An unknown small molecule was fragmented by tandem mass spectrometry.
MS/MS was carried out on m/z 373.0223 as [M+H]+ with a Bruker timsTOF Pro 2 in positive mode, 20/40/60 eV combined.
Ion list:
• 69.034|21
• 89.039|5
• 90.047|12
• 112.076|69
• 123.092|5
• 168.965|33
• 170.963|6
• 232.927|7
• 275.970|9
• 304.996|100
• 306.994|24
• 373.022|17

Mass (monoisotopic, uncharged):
372.0143
Best-matching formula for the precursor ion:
C14H18BrN2O3S+
Assigned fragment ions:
304.996 C10H14BrN2O2S+; 275.970 C9H11BrNO2S+; 232.927 C7H6BrO2S+; 168.965 C7H6Br+; 112.076 C6H10NO+; 90.047 C7H6+; 89.039 C7H5+; 69.034 C4H5O+
Write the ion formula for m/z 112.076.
C6H10NO+
Loss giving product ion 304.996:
C4H4O
Neutral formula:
C14H17BrN2O3S
Unsaturation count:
7
What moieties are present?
amide; sulfonamide; benzene ring; aryl bromide
Identify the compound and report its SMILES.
c1(S(=O)(=O)N2CCN(C(=O)C3CC3)C2)ccc(Br)cc1C
